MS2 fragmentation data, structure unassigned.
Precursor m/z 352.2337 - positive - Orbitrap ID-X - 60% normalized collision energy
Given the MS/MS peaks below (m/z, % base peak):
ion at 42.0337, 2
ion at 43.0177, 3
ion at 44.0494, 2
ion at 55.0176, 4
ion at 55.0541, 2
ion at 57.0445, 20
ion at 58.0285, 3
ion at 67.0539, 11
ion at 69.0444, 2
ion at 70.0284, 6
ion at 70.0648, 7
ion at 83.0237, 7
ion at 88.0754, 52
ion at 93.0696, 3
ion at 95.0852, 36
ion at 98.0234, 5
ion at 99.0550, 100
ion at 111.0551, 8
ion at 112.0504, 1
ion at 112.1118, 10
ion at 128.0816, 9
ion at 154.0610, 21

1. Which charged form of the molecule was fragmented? [M+H]+
2. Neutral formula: C17H29N5O3
3. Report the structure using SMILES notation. Cc1noc(CCNC(=O)NCC2(N3CCOCC3)CCCCC2)n1
